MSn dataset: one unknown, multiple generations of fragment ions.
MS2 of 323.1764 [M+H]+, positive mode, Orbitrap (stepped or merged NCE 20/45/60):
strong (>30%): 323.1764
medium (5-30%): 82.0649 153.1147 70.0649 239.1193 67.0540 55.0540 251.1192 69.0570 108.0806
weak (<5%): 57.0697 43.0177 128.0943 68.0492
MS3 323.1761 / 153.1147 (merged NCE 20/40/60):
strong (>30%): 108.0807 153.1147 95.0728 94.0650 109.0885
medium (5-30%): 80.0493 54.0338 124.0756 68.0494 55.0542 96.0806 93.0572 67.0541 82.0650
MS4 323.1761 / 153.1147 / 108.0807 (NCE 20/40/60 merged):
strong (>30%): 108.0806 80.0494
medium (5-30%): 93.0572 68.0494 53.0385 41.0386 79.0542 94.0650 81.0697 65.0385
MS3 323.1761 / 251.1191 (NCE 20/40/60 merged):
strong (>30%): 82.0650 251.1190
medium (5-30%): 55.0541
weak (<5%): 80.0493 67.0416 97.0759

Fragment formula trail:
C17H24FN2O3+, minus C8H9FNO2 gives C9H15NO+, minus C2H5O gives C7H10N+
C17H24FN2O3+, minus C4H8O gives C13H16FN2O2+
Elemental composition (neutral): C17H23FN2O3. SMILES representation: O1CCC(N2CCC(NC(=O)COc3ccc(F)cc3)C2)CC1. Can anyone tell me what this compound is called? 2-(4-Fluorophenoxy)-N-[1-(oxan-4-yl)pyrrolidin-3-yl]acetamide.
